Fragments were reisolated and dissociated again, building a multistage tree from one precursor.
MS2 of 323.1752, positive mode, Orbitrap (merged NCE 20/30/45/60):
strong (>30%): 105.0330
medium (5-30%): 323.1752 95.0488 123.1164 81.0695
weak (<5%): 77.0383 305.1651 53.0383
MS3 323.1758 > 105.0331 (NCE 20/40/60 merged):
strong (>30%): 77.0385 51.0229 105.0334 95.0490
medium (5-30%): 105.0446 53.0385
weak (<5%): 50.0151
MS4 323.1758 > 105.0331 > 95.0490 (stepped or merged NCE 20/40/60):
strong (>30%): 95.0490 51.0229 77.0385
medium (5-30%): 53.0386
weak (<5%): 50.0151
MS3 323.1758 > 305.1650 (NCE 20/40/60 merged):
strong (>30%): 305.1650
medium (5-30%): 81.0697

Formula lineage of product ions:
C20H23N2O2+ -(C13H18N2O)-> C7H5O+
C20H23N2O2+ -(H2O)-> C20H21N2O+
- How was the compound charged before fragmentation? [M+H]+
- Give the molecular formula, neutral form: C20H22N2O2
- Give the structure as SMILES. CC1CN(C(=O)c2ccccc2)C(C)CN1C(=O)c1ccccc1
